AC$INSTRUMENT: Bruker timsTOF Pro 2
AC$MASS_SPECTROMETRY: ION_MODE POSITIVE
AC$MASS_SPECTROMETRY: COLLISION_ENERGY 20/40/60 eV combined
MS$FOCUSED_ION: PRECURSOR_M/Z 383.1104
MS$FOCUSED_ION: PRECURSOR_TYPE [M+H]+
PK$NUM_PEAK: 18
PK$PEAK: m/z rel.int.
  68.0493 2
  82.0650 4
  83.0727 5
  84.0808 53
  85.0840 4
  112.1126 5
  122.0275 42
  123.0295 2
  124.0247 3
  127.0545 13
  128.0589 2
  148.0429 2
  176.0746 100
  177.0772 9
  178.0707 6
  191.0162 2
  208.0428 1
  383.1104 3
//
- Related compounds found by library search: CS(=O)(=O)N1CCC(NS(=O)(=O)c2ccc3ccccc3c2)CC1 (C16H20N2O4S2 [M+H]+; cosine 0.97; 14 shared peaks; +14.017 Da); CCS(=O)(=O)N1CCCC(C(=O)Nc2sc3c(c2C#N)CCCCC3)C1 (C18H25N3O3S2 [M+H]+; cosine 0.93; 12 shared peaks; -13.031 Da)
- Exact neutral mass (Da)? 382.1021
- Possible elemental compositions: C20H13F3N4O (-2.7 ppm), C17H22N2O4S2 (+2.7 ppm), C14H26ClF3O2S2 (+4.3 ppm); 163 CHNOPSFCl formulas within 10 ppm
- What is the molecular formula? C17H22N2O4S2
- Precursor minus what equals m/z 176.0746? C10H9NO2S
- What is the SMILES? CCS(=O)(=O)N1CCC(NS(=O)(=O)c2ccc3ccccc3c2)CC1
- Identify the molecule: N-[1-(ethanesulfonyl)piperidin-4-yl]naphthalene-2-sulfonamide
